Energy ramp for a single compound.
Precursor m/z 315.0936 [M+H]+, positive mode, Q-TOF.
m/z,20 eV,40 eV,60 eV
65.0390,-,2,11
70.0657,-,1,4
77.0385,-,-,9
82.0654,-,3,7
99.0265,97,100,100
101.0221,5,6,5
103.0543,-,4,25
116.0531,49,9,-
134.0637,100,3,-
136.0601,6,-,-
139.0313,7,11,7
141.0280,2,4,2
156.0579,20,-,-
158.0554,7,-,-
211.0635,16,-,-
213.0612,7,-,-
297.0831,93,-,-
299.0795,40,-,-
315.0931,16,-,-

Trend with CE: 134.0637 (C5H12NOS+) dominant early, 99.0265 (C5H7S+) dominant late.
1. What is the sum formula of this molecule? C14H19ClN2O2S
2. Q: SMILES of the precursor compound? C1SCCC1(O)CNC(=O)NCCc1ccccc1Cl
